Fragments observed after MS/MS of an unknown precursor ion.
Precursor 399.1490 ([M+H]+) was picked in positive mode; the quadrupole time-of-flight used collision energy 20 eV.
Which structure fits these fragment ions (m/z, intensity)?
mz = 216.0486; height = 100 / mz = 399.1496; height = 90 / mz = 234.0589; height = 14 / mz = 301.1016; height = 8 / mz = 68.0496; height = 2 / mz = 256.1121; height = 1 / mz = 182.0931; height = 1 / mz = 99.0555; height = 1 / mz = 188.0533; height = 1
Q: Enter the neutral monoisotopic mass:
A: 398.1413
Q: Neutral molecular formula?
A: C20H22N4O3S
Q: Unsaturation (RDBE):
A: 12
Q: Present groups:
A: amide, alcohol, benzene ring, pyrrolidine, thiazole
Q: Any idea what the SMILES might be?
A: c1(C)nc(Cc2ccccc2)sc1C(=O)N1CC(O)CC1c1nnc(CC)o1
Q: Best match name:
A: (3R,5R)-1-(2-benzyl-4-methyl-1,3-thiazole-5-carbonyl)-5-(5-ethyl-1,3,4-oxadiazol-2-yl)pyrrolidin-3-ol
